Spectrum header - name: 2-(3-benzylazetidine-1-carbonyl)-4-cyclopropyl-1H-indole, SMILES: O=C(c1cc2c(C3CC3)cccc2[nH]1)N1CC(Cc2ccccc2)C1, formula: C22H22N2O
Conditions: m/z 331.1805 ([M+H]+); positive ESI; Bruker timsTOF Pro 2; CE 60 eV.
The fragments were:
strong (>30%): 91.0552 [C7H7+] 128.0631 [C10H8+] 129.0708 [C10H9+]
medium (5-30%): 115.0550 [C9H7+] 116.0629 [C9H8+] 127.0554 [C10H7+] 154.0657 [C11H8N+]
Collision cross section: 272.8
